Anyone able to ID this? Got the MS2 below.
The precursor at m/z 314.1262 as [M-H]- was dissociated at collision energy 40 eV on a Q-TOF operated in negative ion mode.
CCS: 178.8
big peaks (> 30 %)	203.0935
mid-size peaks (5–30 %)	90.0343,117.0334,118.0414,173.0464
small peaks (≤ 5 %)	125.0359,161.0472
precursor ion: C15H16N5O3-
fragments: 203.0935 C10H11N4O-, 118.0414 C6H4N3-, 90.0343 C6H4N-
formula: C15H17N5O3
rdbe: 10
smiles: c1c(C(=O)N(CCC)C2CC(=O)N(C)C2=O)ccc2[nH]nnc12
name: N-(1-methyl-2,5-dioxopyrrolidin-3-yl)-N-propyl-1H-1,2,3-benzotriazole-5-carboxamide
